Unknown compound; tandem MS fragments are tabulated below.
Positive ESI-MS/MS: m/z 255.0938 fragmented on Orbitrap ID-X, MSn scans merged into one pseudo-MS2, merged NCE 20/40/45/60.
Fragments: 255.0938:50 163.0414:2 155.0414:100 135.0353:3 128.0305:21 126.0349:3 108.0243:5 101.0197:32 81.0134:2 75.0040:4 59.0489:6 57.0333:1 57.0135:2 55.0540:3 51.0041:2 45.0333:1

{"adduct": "[M+H]+", "formula": "C12H12F2N2O2", "smiles": "CC(C)C(C(=O)O)n1cnc2cc(F)c(F)cc21"}
